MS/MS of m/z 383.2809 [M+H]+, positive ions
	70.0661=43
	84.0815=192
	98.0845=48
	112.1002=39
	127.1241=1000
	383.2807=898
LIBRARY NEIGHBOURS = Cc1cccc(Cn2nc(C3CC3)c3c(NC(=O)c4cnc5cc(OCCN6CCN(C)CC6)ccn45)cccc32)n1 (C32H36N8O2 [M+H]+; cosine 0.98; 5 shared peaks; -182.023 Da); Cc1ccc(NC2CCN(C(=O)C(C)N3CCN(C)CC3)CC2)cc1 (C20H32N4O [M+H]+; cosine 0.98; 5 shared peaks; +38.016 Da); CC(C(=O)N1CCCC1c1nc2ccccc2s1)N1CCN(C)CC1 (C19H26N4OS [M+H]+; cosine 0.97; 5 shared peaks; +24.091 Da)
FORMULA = C23H34N4O
FRAGMENTS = 127.1241 C7H15N2+, 112.1002 C6H12N2+, 98.0845 C5H10N2+, 84.0815 C5H10N+, 70.0661 C4H8N+
DIAGNOSTIC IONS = 84.0815 = tetrahydropyridinium (piperidine type)
SMILES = CCc1cccc2c(C3CCN(C(=O)C(C)N4CCN(C)CC4)CC3)c[nH]c12
INSTRUMENT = Bruker timsTOF Pro 2
COLLISION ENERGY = 20/40/60 eV combined
CCS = 205.0
